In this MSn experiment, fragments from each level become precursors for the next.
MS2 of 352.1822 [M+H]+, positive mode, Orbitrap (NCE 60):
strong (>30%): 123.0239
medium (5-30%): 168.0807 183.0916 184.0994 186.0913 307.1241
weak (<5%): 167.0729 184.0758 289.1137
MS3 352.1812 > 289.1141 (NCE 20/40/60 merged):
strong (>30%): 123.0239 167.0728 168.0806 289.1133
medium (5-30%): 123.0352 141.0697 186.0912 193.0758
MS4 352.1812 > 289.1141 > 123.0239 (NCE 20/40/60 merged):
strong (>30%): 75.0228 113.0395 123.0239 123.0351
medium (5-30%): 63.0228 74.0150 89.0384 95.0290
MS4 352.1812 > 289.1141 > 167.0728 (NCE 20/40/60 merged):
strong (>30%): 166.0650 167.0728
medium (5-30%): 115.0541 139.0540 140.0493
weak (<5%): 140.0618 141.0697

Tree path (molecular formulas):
C21H23FN3O+ -(C2H9NO)-> C19H14FN2+ -(C9H11FN2)-> C10H3+
C21H23FN3O+ -(C2H9NO)-> C19H14FN2+ -(C7H5FN)-> C12H9N+
1. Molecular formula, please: C21H22FN3O
2. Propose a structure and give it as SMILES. CN(C)C1CCc2[nH]c3ccc(NC(=O)c4ccc(F)cc4)cc3c2C1
